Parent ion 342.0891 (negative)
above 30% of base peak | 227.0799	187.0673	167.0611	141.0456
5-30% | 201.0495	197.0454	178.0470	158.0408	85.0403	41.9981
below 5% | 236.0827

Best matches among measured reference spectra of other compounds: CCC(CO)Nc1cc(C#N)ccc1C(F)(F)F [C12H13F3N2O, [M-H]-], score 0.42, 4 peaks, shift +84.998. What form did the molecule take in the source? [M-H]-. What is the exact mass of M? 343.0966. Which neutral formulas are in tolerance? C15H16F3N3OS (-0.7 ppm), C12H23ClFN3OS2 (+2.5 ppm), C10H14FN9O2S (-3.3 ppm); 43 CHNOPSFCl formulas within 5 ppm. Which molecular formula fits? C15H16F3N3OS. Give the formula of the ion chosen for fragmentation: C15H15F3N3OS-. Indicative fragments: 41.9981 = cyanate. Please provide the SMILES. C(Cc1c(C(F)(F)F)[nH]c2ccccc12)NC(=O)C1CSCN1. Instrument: Orbitrap ID-X. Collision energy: NCE 60.
